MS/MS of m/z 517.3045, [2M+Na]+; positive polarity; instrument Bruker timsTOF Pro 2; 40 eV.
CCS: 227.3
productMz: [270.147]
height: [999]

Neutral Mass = 247.1572
Formula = C15H21NO2
Fragments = 270.147 C15H21NNaO2+
